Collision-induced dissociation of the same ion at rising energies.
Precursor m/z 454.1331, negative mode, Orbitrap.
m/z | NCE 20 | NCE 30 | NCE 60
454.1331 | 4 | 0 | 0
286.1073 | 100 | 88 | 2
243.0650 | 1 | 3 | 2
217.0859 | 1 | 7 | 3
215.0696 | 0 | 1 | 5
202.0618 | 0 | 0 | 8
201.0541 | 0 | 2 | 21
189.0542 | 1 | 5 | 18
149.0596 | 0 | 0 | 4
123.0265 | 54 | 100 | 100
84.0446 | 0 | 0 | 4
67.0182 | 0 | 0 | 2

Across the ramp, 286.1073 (C16H16NO4-) is the base peak at the low end and 123.0265 (C7H7S-) at the high end.
{"adduct": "[M-H]-", "fragments": "286.1073 C16H16NO4-, 201.0541 C12H9O3-, 189.0542 C11H9O3-, 123.0265 C7H7S-", "formula": "C24H25NO6S", "class": "Organic acids and derivatives / Carboxylic acids and derivatives", "smiles": "Cc1c(CCC(=O)NC(CSCc2ccccc2)C(=O)O)c(=O)oc2c(C)c(O)ccc12", "name": "EiM07-29140"}
